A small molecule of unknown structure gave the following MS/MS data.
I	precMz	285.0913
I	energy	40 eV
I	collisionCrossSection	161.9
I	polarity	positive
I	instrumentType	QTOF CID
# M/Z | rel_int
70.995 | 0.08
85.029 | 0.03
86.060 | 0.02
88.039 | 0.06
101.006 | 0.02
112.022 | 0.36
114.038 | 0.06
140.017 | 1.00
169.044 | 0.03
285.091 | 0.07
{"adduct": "[M+H]+", "neutral_mass": "284.0831", "precursor_ion": "C12H17N2O4S+", "fragments": "140.017 C6H6NOS+; 114.038 C5H8NS+; 112.022 C5H6NS+; 88.039 C3H6NO2+; 85.029 C4H5O2+", "formula": "C12H16N2O4S", "groups": "carboxylic acid, amide, morpholine, thiazole", "smiles": "Cc1nc(C)c(C(=O)N2CCOC(CC(=O)O)C2)s1", "name": "2-[4-(2,4-dimethyl-1,3-thiazole-5-carbonyl)morpholin-2-yl]acetic acid"}
